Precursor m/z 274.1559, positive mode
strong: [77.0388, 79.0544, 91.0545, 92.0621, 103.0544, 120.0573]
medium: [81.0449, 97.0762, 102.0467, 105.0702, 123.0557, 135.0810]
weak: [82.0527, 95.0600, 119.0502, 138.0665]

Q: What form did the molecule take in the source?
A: [M+H]+
Q: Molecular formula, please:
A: C15H19N3O2
Q: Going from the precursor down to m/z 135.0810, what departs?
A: C6H9N3O
Q: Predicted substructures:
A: amide; methoxy; benzene ring; pyrazole
Q: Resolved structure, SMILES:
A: COc1cc(CNC(=O)c2cc(C)nn2C)ccc1C
Q: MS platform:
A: Bruker timsTOF Pro 2
Q: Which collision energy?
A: 60 eV
Q: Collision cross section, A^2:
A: 175.3
